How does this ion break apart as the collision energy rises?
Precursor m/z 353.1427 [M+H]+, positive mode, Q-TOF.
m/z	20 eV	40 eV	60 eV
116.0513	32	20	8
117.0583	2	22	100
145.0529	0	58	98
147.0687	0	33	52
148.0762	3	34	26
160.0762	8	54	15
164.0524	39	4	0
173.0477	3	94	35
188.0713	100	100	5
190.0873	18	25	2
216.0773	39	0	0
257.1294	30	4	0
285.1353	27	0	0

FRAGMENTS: 164.0524 C6H8F2NO2+, 116.0513 C5H7FNO+
FORMULA: C16H18F2N4O3
SMILES: COc1ccc(-n2nnc(C(=O)N3CCC(OC(F)F)C3)c2C)cc1
